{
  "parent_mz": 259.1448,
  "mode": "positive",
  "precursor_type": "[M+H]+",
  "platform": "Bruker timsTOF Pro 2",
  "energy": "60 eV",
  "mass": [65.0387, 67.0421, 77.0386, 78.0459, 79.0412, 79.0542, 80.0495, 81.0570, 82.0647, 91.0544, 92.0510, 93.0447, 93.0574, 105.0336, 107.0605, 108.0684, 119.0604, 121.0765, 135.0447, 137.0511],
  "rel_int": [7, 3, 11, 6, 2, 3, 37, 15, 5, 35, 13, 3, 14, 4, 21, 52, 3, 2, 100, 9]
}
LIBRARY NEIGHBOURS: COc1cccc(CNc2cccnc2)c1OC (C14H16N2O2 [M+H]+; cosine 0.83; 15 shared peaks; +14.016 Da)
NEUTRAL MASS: 258.1368
FORMULA: C15H18N2O2
FRAGMENTS: 135.0447 C8H7O2+; 108.0684 C6H8N2+; 107.0605 C6H7N2+; 93.0574 C6H7N+; 92.0510 C6H6N+; 91.0544 C7H7+; 80.0495 C5H6N+; 77.0386 C6H5+
DIAGNOSTIC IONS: 91.0544 = benzyl/tropylium, 77.0386 = phenyl
SMILES: COc1cccc(CNc2cccnc2C)c1OC
